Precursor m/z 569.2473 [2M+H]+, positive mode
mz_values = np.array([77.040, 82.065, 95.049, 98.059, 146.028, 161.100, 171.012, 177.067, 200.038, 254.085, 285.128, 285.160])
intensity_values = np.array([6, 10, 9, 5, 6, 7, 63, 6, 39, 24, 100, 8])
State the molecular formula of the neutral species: C13H20N2O3S
Annotate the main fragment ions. 254.085 C12H16NO3S+; 200.038 C8H10NO3S+; 171.012 C7H7O3S+; 95.049 C6H7O+; 82.065 C5H8N+
Structure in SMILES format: CNCC1CCN(S(=O)(=O)c2ccccc2OC)C1
Instrument: Bruker timsTOF Pro 2
Energy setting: 60 eV
CCS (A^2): 225.8
